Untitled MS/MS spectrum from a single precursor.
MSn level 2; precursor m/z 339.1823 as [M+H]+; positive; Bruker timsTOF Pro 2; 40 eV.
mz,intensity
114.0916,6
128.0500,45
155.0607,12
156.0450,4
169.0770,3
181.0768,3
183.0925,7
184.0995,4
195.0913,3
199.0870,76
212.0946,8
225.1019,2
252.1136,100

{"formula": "C19H22N4O2", "smiles": "N#CCCN(CCN1CCOCC1)C(=O)c1nccc2ccccc12", "name": "N-(2-cyanoethyl)-N-[2-(morpholin-4-yl)ethyl]isoquinoline-1-carboxamide"}
